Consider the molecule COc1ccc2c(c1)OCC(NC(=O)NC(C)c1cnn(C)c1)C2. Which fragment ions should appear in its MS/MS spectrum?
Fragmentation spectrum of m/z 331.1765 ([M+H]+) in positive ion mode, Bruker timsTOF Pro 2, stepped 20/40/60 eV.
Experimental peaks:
dominant (over 30%): 109.077 [C6H9N2+], 163.076 [C10H11O2+] | intermediate (5 to 30%): 83.061 [C4H7N2+], 135.081 [C9H11O+], 137.060 [C8H9O2+], 180.102 [C10H14NO2+], 223.108 [C11H15N2O3+] | minor (up to 5%): 82.066, 103.055 [C8H7+], 105.071 [C8H9+], 152.082 [C7H10N3O+]
Collision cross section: 173.9
